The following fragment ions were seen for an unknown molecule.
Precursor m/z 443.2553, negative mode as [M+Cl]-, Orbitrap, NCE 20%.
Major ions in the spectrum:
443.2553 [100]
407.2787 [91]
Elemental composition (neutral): C24H40O5
What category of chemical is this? Lipids and lipid-like molecules > Steroids and steroid derivatives > Bile acids, alcohols and derivatives
Translate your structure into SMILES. CC(CCC(=O)O)C1CCC2C3C(O)CC4CC(O)CCC4(C)C3CC(O)C12C
